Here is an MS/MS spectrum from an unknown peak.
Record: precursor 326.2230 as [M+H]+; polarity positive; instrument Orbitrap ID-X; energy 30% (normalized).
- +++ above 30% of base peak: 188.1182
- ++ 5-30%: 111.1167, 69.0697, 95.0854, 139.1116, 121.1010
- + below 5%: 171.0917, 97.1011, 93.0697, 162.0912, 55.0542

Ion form [M+H]+; neutral M computed as 326.2230 - 1.0073 = 325.2157.
5 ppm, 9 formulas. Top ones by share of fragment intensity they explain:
C20H27N3O +1.0 ppm, 100%
C10H25F2N9O +2.2 ppm, 94%
C17H28FN3O2 -2.6 ppm, 40%
C18H32NO2P -4.1 ppm, 40%
C10H28FN9S -4.7 ppm, 85%
Going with C20H27N3O here - most fragments fit it, +1.0 ppm off, RDBE 9.
Formulas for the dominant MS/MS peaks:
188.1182 C11H14N3+, loss of C9H14O
171.0917 C11H11N2+, loss of C9H17NO
139.1116 C9H15O+, loss of C11H13N3
121.1010 C9H13+, loss of C11H15N3O
111.1167 C8H15+, loss of C12H13N3O
95.0854 C7H11+, loss of C13H17N3O
69.0697 C5H9+, loss of C15H19N3O
Annotation: CC1CCCCC1CC(=O)N1CCC(C#N)(c2ccccn2)CC1, C20H27N3O
